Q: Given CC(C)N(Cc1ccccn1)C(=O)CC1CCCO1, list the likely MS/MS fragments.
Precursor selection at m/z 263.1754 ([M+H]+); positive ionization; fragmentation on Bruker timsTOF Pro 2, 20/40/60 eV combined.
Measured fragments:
+++ (30-100%): 92.0496, 109.0763, 151.1236, 263.1760
++ (5-30%): 71.0492
+ (0-5%): 65.0388, 80.0496, 221.1289
